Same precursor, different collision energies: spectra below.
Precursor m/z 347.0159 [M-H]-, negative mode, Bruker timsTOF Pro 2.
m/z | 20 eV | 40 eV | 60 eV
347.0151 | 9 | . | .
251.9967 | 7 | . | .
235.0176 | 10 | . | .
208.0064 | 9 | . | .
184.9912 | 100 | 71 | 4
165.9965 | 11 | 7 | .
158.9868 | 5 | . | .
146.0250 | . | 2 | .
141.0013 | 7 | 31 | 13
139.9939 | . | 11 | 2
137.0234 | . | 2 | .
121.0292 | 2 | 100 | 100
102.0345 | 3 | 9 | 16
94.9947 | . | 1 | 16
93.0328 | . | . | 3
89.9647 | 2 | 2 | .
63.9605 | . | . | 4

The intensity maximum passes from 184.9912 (C7H5O4S-) at low energy to 121.0292 (C7H5O2-) at high energy.
Major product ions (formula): 184.9912 C7H5O4S-; 165.9965 C7H4NO2S-; 141.0013 C6H5O2S-; 139.9939 C6H4O2S-; 121.0292 C7H5O2-. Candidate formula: C12H10F2N2O6S. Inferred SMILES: Cc1onc(OC(F)F)c1NS(=O)(=O)c1cccc(C(=O)O)c1.
